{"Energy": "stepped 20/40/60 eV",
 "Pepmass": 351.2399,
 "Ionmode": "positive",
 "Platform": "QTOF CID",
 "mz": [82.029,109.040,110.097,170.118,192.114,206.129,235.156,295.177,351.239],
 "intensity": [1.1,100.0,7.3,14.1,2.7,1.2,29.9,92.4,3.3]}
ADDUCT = [M+H]+
FORMULA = C18H30N4O3
SMILES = Cn1cc(C(=O)NCC2CCN(CCC(=O)OC(C)(C)C)CC2)cn1
NAME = tert-butyl 3-(4-{[(1-methyl-1H-pyrazol-4-yl)formamido]methyl}piperidin-1-yl)propanoate
